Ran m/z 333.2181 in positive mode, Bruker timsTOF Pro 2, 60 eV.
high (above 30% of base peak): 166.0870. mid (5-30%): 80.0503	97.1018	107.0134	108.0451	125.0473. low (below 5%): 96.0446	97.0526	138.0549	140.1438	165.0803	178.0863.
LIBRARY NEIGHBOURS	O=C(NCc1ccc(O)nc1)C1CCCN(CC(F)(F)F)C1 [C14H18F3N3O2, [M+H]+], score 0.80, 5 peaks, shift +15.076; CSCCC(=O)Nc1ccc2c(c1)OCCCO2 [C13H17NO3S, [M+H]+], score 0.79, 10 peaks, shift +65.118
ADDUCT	[M+H]+
NEUTRAL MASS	332.2100
CANDIDATE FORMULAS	C19H28N2O3 (+2.5 ppm), C17H30F2N2S (+3.2 ppm), C16H32N2O3S (-7.6 ppm), C16H29F5O (-9.1 ppm); 19 CHNOPSFCl formulas within 10 ppm
FORMULA	C19H28N2O3
SMILES	CC1CCC(N(C)CC(=O)Nc2ccc3c(c2)OCCCO3)CC1
NAME	N-(3,4-dihydro-2H-1,5-benzodioxepin-7-yl)-2-[methyl(4-methylcyclohexyl)amino]acetamide
